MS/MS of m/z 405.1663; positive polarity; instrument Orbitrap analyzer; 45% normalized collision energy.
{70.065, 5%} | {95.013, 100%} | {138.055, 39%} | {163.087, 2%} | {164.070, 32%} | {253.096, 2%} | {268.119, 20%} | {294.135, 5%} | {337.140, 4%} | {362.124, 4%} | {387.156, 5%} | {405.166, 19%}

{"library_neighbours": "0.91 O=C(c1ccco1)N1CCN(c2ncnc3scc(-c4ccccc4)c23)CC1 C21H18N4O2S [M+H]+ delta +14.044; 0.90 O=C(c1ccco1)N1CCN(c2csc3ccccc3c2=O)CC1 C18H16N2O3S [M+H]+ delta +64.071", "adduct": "[M+H]+", "candidate_formulas": "C26H22F2O2 (+0.6 ppm), C21H20N6O3 (-1.6 ppm), C14H25FN8OS2 (+3.3 ppm); 73 CHNOPSFCl formulas within 5 ppm", "formula": "C21H20N6O3", "fragments": "268.119 C14H14N5O+, 164.070 C9H10NO2+, 138.055 C7H8NO2+, 95.013 C5H3O2+, 70.065 C4H8N+", "smiles": "COc1ccc(-n2ncc3c(N4CCN(C(=O)c5ccco5)CC4)ncnc32)cc1"}
